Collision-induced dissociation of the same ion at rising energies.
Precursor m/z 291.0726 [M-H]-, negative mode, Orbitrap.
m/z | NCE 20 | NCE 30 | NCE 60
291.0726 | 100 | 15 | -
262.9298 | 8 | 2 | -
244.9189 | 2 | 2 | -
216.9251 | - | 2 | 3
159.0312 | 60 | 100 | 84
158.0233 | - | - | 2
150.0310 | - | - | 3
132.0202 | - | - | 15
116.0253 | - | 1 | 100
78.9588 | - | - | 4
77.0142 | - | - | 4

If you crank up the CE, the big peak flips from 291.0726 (C12H11N4O5-) to 116.0253 (C6H2N3-).
Fragment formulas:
159.0312 C7H3N4O-; 132.0202 C6H2N3O-; 116.0253 C6H2N3-
State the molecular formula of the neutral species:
C12H12N4O5
Class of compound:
Nucleosides, nucleotides, and analogues / Pyrrolopyrimidine nucleosides and nucleotides
Identify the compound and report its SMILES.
C1(n2cc(C#N)c3c(=O)[nH]cnc32)OC(CO)C(O)C1O
Library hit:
Jaspamycin
